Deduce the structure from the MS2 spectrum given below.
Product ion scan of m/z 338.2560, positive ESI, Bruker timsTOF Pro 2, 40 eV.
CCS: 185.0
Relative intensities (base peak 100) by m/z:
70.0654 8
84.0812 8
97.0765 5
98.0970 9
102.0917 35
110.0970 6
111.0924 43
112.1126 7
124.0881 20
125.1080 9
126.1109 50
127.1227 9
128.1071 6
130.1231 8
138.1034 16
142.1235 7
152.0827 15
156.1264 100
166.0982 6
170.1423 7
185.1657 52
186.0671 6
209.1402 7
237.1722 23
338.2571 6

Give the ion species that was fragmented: [M+H]+
Based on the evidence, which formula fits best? C17H31N5O2
Structure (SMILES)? CCC1CN(CC(=O)Nc2c(C)nn(C)c2C)CCN1CCOC
Compound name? 2-[3-ethyl-4-(2-methoxyethyl)piperazin-1-yl]-N-(1,3,5-trimethyl-1H-pyrazol-4-yl)acetamide
